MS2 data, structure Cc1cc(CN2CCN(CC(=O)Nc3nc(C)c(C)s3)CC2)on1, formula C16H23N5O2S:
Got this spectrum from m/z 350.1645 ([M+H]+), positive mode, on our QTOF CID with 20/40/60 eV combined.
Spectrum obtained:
70.0648=0.087[C4H8N+] 82.0648=0.058[C5H8N+] 83.0615=0.045[C4H7N2+] 96.0444=0.170[C5H6NO+] 97.0762=0.081[C5H9N2+] 98.0840=0.169[C5H10N2+] 110.0602=0.065[C6H8NO+] 111.0920=0.151[C6H11N2+] 129.0482=0.058[C5H9N2S+] 151.0868=0.203[C8H11N2O+] 194.1293=1.000[C10H16N3O+] 350.1654=0.573[C16H24N5O2S+]
CCS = 188.6
